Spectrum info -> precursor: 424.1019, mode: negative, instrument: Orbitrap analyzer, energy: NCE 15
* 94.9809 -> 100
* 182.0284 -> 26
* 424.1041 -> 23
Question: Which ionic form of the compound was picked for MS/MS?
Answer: [M+Cl]-
Question: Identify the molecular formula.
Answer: C18H20FN5O2S
Question: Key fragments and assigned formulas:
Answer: 182.0284 C8H8NO2S-
Question: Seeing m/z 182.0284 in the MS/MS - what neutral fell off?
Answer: C10H12ClFN4
Question: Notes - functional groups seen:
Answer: alcohol, urea, benzene ring, thiophene, aryl fluoride
Question: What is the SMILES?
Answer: Cc1c(NC(=O)NC(CCO)c2cccs2)nnn1Cc1ccccc1F
